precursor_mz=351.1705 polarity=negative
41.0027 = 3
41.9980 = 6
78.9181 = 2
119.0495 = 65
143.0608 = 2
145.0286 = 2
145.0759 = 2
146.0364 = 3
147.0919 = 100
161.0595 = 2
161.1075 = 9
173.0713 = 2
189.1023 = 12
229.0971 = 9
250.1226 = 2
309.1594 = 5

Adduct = [M-H]-
Formula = C21H24N2O3
Precursor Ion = C21H23N2O3-
Fragments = 229.0971 C13H13N2O2-, 189.1023 C11H13N2O-, 161.1075 C10H13N2-, 147.0919 C9H11N2-, 119.0495 C8H7O-
Smiles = COc1ccc(CCC(=O)Nc2ccc3c(c2)N(C(C)=O)CCC3)cc1
Instrument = Orbitrap ID-X
Collision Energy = NCE 60%
